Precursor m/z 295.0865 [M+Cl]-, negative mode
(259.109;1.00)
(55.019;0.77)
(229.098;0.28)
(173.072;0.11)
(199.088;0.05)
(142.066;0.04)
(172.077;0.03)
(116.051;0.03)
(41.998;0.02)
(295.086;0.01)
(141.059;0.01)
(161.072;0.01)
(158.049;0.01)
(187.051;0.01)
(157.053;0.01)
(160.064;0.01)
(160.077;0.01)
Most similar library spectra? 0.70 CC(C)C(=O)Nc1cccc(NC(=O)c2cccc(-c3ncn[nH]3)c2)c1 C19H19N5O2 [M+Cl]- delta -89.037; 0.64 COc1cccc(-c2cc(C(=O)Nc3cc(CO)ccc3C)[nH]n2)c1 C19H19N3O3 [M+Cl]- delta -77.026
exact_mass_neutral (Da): 260.1161
Suggest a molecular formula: C14H16N2O3
Parent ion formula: C14H16ClN2O3-
What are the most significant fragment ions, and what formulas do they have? 259.109 C14H15N2O3-, 229.098 C13H13N2O2-, 199.088 C12H11N2O-, 173.072 C10H9N2O-, 172.077 C11H10NO-, 142.066 C10H8N-, 55.019 C3H3O-
Annotated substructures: amide, lactam, benzene ring
Which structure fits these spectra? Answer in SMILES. CN1Cc2c(NC(=O)C3(C)COC3)cccc2C1=O
MS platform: Orbitrap ID-X, MSn scans merged into one pseudo-MS2
CE: stepped or merged NCE 15/20/40/60
